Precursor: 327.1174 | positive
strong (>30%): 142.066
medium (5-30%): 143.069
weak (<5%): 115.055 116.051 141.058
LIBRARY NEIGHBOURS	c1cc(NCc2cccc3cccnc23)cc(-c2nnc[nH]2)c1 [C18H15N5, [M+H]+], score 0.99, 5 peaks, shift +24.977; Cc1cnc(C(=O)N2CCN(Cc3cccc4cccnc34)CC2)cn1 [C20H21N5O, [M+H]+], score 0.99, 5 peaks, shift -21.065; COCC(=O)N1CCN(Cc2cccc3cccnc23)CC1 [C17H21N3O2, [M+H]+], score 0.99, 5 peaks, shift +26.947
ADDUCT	[M+H]+
FORMULA	C18H18N2O2S
FRAGMENTS	142.066 C10H8N+
SMILES	O=S(=O)(NCc1cccc2cccnc12)c1ccc(C)cc1C
INSTRUMENT	Bruker timsTOF Pro 2
COLLISION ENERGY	40 eV
